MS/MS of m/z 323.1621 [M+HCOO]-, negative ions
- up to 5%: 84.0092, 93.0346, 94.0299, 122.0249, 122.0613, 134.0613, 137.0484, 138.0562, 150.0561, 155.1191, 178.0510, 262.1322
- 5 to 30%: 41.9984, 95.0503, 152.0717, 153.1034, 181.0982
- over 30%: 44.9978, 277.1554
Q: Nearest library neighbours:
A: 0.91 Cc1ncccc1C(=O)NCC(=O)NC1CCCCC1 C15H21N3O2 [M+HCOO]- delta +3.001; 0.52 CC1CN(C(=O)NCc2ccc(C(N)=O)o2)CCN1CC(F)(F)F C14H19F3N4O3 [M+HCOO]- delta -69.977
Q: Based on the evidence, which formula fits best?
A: C15H22N2O3
Q: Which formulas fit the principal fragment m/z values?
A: 277.1554 C15H21N2O3-; 181.0982 C9H13N2O2-; 95.0503 C6H7O-
Q: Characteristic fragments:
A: 41.9984 = cyanate
Q: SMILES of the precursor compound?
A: Cc1coc(C)c1C(=O)NCC(=O)NC1CCCCC1
Q: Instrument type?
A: Orbitrap ID-X, MSn scans merged into one pseudo-MS2
Q: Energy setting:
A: merged NCE 15/20/40/60
